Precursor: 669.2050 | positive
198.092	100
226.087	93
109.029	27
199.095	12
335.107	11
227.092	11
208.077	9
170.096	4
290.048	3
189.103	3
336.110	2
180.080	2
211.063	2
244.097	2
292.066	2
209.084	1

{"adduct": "[2M+H]+", "neutral_mass": "334.0987", "formula": "C16H18N2O4S", "fragments": "226.087 C14H12NO2+; 198.092 C13H12NO+; 109.029 C6H5O2+", "smiles": "CCNS(=O)(=O)c1ccc2c(c1)N(C(=O)c1ccoc1C)CC2", "instrument": "Bruker timsTOF Pro 2", "collision_energy": "60 eV", "ccs": "242.5"}
